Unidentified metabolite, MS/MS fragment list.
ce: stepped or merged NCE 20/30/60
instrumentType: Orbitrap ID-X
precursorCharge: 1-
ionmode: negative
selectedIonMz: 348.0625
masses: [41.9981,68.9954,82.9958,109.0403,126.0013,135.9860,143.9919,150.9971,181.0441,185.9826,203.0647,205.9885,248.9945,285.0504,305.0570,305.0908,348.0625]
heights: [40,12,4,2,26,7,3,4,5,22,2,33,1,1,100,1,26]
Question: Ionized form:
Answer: [M-H]-
Question: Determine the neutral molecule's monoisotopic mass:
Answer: 349.0708
Question: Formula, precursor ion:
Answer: C13H13F3N3O3S-
Question: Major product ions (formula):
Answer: 305.0570 C12H12F3N2O2S-, 185.9826 C7H2F2NOS-, 150.9971 C6H3N2OS-, 135.9860 C6H2NOS-, 82.9958 C4H3S-, 68.9954 CF3-, 41.9981 CNO-
Question: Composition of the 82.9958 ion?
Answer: C4H3S-
Question: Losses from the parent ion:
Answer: CHNO (isocyanic acid) to 305.0570
Question: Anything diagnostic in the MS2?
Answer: 41.9981 = cyanate
Question: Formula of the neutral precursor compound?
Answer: C13H14F3N3O3S
Question: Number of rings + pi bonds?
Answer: 7
Question: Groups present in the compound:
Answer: amide; imide; urea; thiophene; trifluoromethyl
Question: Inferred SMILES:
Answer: CC(C)CN1C(=O)NC(NC(=O)c2cccs2)(C(F)(F)F)C1=O
